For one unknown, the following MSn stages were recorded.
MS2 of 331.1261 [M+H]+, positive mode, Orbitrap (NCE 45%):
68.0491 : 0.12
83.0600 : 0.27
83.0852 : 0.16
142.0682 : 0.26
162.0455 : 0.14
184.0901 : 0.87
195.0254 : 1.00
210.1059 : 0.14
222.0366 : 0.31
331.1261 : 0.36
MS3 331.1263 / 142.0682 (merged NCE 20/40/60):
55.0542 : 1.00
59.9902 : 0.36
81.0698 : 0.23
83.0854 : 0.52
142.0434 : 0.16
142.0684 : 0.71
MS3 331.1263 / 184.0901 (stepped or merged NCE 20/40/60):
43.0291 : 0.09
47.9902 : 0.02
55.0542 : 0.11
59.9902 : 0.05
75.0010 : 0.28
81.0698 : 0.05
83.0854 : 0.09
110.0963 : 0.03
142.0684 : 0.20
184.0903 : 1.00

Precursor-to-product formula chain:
C13H23N4O2S2+, minus C5H9NO2S gives C8H14N3S+
Neutral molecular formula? C13H22N4O2S2
Resolved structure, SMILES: CS(=O)(=O)N1CCN(c2nc(C3CCCCC3)ns2)CC1
